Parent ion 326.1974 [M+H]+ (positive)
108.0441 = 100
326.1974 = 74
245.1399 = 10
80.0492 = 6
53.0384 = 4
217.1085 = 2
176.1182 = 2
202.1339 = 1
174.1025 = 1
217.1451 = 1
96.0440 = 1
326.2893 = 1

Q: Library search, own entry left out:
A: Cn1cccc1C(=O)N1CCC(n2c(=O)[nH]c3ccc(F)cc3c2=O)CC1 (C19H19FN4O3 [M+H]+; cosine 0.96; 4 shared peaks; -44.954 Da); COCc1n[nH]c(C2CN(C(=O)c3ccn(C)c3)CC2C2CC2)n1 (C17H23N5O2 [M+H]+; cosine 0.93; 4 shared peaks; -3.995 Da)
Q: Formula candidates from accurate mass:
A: C18H23N5O (-0.4 ppm), C10H25ClFN9 (-1.3 ppm), C10H27N7O3S (+1.6 ppm); 10 CHNOPSFCl formulas within 5 ppm
Q: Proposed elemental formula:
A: C18H23N5O
Q: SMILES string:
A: Cn1cccc1C(=O)N1CCN(c2cc3c(nn2)CCCC3)CC1
Q: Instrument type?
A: Orbitrap ID-X
Q: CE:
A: NCE 20/45/60 merged
